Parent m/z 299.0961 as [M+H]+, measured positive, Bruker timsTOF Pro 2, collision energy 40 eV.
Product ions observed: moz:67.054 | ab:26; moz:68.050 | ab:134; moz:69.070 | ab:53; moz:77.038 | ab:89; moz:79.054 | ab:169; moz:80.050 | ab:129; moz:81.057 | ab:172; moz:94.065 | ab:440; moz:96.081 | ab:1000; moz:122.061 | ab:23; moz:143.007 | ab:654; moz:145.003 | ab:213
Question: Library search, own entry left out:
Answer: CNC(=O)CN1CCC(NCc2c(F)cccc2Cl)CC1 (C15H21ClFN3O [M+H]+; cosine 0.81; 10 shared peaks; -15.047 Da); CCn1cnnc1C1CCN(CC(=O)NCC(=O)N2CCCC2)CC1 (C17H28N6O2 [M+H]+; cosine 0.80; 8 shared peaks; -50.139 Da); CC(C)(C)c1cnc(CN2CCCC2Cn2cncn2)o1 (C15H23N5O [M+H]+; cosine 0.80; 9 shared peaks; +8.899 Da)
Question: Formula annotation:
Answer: C14H16ClFN2O2
Question: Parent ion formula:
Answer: C14H17ClFN2O2+
Question: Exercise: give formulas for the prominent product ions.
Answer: 143.007 C7H5ClF+; 96.081 C6H10N+; 94.065 C6H8N+; 81.057 C5H7N+; 80.050 C5H6N+; 79.054 C6H7+; 77.038 C6H5+; 68.050 C4H6N+
Question: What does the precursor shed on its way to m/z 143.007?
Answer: C7H12N2O2
Question: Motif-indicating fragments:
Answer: 77.038 = phenyl
Question: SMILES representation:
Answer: O=C(NCc1ccc(Cl)cc1F)N1CC(O)C2(CC2)C1
